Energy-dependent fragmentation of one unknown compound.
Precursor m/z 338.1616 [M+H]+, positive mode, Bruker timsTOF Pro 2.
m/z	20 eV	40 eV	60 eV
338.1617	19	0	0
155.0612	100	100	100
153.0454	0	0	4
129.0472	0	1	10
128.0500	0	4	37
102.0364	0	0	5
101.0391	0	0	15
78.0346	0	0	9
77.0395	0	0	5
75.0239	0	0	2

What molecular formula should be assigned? C18H19N5O2. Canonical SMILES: Cc1noc(C2CN(Cc3cn4ccccc4c3C#N)CC(C)O2)n1.
